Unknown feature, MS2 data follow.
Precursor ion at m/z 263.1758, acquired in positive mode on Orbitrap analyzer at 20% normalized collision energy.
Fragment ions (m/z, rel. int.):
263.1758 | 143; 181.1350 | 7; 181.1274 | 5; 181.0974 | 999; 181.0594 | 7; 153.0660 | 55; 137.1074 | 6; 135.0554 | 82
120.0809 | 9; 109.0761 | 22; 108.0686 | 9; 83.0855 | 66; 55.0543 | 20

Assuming [M+H]+, subtracting the adduct gives 263.1758 - 1.0073 = 262.1685 Da for the neutral.
Mass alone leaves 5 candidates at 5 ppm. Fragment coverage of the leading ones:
C8H22N8S -1.1 ppm, 10%
C15H22N2O2 +1.5 ppm, 99%
C10H23ClN6 +4.8 ppm, 7%
C13H27O3P -4.8 ppm, 7%
m/z 135.0554 is explained by C15H22N2O2 as C7H7N2O+; no subformula of C8H22N8S matches it.
Fragment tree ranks C15H22N2O2 first (+1.5 ppm, RDBE 6).
So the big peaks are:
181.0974 C9H13N2O2+, loss of C6H10
153.0660 C7H9N2O2+, loss of C8H14
135.0554 C7H7N2O+, loss of C8H16O
83.0855 C6H11+, loss of C9H12N2O2
Portions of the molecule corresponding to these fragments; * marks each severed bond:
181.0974 *Nc1ccc(C(=O)OCC)cc1N
153.0660 *Nc1ccc(C(=O)O*)cc1N
135.0554 *Nc1ccc(C(*)=O)cc1N
83.0855 *C1CCCCC1
Pretty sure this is Ferrostatin-1, C15H22N2O2, SMILES CCOC(=O)c1ccc(NC2CCCCC2)c(N)c1.
